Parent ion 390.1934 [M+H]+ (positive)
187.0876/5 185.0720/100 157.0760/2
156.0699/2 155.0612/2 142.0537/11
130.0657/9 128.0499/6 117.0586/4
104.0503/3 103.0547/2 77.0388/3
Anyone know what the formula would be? C22H23N5O2
Which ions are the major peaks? 185.0720 C11H9N2O+, 142.0537 C9H6N2+, 130.0657 C9H8N+
RDBE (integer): 14
Please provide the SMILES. Cc1cn(-c2ccccc2)nc1C(=O)Nc1ccc2c(c1)CN(CC(N)=O)CC2
Instrument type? Bruker timsTOF Pro 2
Which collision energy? 60 eV
Collision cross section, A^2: 211.4
